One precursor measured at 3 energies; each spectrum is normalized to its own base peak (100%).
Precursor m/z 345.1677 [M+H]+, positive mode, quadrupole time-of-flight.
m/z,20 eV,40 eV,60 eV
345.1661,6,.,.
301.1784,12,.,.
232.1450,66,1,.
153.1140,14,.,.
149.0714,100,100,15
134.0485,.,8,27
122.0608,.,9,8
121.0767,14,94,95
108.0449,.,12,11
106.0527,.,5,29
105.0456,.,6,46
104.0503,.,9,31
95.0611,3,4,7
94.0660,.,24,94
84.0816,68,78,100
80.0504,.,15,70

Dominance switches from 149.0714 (C8H9N2O+) to 84.0816 (C5H10N+) across the collision energy range.
{"formula": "C16H20N6O3", "smiles": "c1(C2CC2C(=O)N2CCCC(n3cc(C(=O)O)nn3)C2)cnn(C)c1"}
